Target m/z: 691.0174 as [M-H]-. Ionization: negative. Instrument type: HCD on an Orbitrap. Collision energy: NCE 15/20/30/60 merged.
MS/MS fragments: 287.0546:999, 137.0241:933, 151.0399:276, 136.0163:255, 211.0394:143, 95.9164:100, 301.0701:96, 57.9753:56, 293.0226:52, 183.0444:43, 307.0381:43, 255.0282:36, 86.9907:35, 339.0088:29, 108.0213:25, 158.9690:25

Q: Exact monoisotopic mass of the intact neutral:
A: 692.0263
Q: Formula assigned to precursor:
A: C28H23N2O11S4-
Q: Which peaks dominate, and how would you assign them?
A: 151.0399 C8H7O3-; 137.0241 C7H5O3-; 136.0163 C7H4O3-
Q: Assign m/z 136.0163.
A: C7H4O3-
Q: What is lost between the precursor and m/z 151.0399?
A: C20H16N2O8S4
Q: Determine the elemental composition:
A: C28H24N2O11S4
Q: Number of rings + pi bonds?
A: 18
Q: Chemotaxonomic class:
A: Benzenoids > Benzene and substituted derivatives > Diphenylethers
Q: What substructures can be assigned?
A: ester; lactam; aldehyde; phenol; alcohol; methoxy; benzene ring
Q: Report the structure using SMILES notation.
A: COc1ccc(C(=O)OC2C=COC=C3C2N2C(=O)C4(OC)SSSSC2(C(=O)N4C)C3O)cc1Oc1cc(C=O)ccc1O
